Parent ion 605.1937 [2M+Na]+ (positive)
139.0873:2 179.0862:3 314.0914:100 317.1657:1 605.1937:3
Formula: C14H14FN3O3
Smiles: Cc1nc(C(=O)N2CC(O)CC2c2cccc(F)c2)no1
Instrument: Bruker timsTOF Pro 2
Collision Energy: 20 eV
Ccs: 226.1
